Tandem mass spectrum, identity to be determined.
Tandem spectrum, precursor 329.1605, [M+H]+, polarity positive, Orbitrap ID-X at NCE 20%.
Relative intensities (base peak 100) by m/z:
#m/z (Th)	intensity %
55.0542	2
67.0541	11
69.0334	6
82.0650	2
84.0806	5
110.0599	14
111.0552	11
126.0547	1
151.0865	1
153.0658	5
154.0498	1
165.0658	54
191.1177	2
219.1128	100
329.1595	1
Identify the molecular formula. C17H20N4O3. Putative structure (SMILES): Cc1ccc(OC2CCN(C(=O)c3cc(C4CC4)on3)CC2)nn1.
